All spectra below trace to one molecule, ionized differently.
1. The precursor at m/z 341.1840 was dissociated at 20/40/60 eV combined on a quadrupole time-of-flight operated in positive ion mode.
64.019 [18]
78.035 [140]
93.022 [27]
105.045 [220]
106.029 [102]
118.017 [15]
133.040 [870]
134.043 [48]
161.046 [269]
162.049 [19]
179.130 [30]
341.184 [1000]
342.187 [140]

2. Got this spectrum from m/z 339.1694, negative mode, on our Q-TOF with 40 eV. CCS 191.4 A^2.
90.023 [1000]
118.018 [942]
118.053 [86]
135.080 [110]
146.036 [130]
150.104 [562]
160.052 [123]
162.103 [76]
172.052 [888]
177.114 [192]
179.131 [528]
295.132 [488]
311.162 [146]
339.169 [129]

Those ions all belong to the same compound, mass 340.1767 from 341.1840 as [M+H]+, 340.1767 from 339.1694 as [M-H]-.
formula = C16H20N8O
fragments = from the [M-H]- precursor, 179.131 C9H15N4-; 177.114 C9H13N4-; 172.052 C9H6N3O-; 150.104 C8H12N3-; 90.023 C5H2N2-
smiles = CCc1nc(C2CCN(C(=O)c3cnc4c(c3)nnn4C)CC2)n[nH]1
